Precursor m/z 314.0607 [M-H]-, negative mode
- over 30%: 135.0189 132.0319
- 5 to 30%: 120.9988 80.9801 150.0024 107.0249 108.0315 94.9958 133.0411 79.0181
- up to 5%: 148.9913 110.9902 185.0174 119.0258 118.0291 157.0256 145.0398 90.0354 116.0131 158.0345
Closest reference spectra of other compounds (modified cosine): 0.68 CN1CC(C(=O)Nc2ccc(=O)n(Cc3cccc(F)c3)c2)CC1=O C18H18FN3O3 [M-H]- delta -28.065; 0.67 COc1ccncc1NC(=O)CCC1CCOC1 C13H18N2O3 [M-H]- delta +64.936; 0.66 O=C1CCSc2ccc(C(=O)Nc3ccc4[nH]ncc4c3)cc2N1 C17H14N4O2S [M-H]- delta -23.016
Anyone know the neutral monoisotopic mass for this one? 315.0678
Possible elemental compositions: C15H13N3O3S (+0.7 ppm), C12H14FN3O4S (-2.9 ppm), C9H14N7O2PS (+4.0 ppm), C8H15F5NO4P (+6.6 ppm), C11H13N3O8 (-7.3 ppm); 63 CHNOPSFCl formulas within 10 ppm
Neutral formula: C15H13N3O3S
Parent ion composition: C15H12N3O3S-
Report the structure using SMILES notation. CCn1cc(NC(=O)c2csc(-c3ccco3)n2)ccc1=O
Which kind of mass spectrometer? Bruker timsTOF Pro 2
Which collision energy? 60 eV
Collision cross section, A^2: 180.8
